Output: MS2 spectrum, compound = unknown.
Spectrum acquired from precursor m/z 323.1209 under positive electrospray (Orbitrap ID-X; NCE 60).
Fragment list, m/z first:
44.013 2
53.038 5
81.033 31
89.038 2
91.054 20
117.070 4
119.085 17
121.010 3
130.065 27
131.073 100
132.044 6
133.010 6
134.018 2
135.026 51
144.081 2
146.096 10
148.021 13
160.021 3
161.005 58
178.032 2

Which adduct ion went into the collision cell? [M+H]+. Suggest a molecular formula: C19H18N2OS. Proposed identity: N'-(mesitylmethylene)-1-benzothiophene-3-carbohydrazide. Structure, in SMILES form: Cc1cc(C)c(C=NNC(=O)c2csc3ccccc23)c(C)c1.
